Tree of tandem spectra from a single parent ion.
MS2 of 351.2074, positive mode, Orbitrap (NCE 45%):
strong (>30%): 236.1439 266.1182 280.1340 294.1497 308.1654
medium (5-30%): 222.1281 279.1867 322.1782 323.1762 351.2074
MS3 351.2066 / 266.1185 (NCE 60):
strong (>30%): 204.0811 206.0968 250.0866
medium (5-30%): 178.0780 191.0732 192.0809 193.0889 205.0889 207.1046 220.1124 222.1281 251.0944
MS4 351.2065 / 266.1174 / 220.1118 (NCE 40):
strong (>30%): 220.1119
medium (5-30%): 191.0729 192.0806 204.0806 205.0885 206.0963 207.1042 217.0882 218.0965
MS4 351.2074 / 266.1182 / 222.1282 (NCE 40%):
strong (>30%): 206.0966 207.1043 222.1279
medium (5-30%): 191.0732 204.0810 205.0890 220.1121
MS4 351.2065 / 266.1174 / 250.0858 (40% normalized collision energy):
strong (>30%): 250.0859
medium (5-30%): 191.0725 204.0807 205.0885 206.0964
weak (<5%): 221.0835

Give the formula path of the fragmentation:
C22H27N2O2+, minus C5H11N gives C17H16NO2+, minus CH2O2 gives C16H14N+
C22H27N2O2+, minus C5H11N gives C17H16NO2+, minus CO2 gives C16H16N+
C22H27N2O2+, minus C5H11N gives C17H16NO2+, minus CH4 gives C16H12NO2+
Note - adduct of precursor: [M+H]+. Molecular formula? C22H26N2O2. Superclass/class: Alkaloids and derivatives / Eburnan-type alkaloids. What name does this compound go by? vinpocetine. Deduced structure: CCOC(=O)C1=CC2(CC)CCCN3CCc4c(n1c1ccccc41)C32. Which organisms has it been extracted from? Catharanthus roseus.
